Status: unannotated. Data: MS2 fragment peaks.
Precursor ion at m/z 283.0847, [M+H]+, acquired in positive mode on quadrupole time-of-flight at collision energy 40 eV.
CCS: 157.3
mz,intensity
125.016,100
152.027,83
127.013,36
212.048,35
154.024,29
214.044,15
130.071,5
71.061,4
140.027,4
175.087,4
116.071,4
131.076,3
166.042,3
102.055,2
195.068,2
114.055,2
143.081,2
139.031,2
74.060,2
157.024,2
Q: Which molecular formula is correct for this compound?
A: C13H15ClN2O3
Q: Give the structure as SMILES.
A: COC(=O)CN1CCNC(=O)C1c1ccccc1Cl
